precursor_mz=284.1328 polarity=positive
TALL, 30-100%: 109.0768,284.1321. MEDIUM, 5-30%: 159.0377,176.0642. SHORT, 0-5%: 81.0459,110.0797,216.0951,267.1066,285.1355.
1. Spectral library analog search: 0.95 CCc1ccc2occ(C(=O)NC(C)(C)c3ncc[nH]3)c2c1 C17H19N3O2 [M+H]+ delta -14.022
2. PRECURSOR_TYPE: [M+H]+
3. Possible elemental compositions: C7H21N7OS2 (+2.2 ppm), C12H15F2N5O (+3.7 ppm), C9H22ClN5OS (+7.6 ppm); 19 CHNOPSFCl formulas within 10 ppm
4. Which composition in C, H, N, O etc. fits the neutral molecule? C12H15F2N5O
5. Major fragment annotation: 267.1066 C12H13F2N4O+; 176.0642 C6H8F2N3O+; 159.0377 C6H5F2N2O+
6. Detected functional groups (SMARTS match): amide; imidazole; pyrazole
7. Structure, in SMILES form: CCC(NC(=O)c1cc(C(F)F)n(C)n1)c1ncc[nH]1
8. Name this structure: 5-(difluoromethyl)-N-[1-(1H-imidazol-2-yl)propyl]-1-methyl-1H-pyrazole-3-carboxamide
9. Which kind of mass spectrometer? Bruker timsTOF Pro 2
10. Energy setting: 20 eV
11. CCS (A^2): 165.8
